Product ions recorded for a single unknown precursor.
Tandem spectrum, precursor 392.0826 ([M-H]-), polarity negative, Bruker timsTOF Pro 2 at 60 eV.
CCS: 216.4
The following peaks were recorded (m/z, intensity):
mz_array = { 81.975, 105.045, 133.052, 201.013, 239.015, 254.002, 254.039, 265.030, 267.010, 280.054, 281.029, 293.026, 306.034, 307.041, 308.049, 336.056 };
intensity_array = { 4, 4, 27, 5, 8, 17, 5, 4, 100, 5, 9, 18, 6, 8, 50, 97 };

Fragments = 336.056 C16H10N5O2S-
Formula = C19H15N5O3S
Smiles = O=c1[nH]c(-c2nnc(C3CC3)[nH]2)nc2cc(-c3ccc4c(c3)OCCO4)sc12
